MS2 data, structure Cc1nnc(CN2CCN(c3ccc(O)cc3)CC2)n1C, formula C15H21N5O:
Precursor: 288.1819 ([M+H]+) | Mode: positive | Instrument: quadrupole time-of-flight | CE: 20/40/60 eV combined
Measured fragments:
288.183[15%]; 191.120[100%]; 176.096[7%]; 148.077[15%]; 120.045[16%]; 93.035[3%];
70.067[3%]
Collision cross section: 167.5
